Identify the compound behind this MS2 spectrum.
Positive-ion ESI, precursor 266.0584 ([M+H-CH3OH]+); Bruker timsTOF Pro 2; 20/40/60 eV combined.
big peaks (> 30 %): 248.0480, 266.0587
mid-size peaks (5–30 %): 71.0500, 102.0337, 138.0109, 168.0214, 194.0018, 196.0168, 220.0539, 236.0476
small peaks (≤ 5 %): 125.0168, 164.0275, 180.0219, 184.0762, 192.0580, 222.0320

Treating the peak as [M+H-CH3OH]+ leaves a neutral of 266.0584 + 31.0189 = 297.0773 Da.
46 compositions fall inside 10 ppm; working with C14H16ClNO4 (+1.9 ppm; RDBE 7).
Fragment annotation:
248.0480 C13H11ClNO2+, loss of water (H2O)
236.0476 C12H11ClNO2+, loss of formaldehyde (CH2O)
220.0539 C12H11ClNO+, loss of formic acid (or H2O + CO) (CH2O2)
196.0168 C9H7ClNO2+, loss of C4H6O
194.0018 C9H5ClNO2+, loss of C4H8O
168.0214 C8H7ClNO+, loss of C5H6O2
71.0500 C4H7O+, loss of C9H6ClNO2
Bond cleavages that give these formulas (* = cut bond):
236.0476 *c1cc(Cl)cc(C)c1NC(=O)C1CCCO1
196.0168 *Nc1c(C)cc(Cl)cc1C(=O)OC
194.0018 *C(=O)Nc1c(C)cc(Cl)cc1C(*)=O
71.0500 *C1CCCO1
Structure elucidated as COC(=O)c1cc(Cl)cc(C)c1NC(=O)C1CCCO1; its formula is C14H16ClNO4.
A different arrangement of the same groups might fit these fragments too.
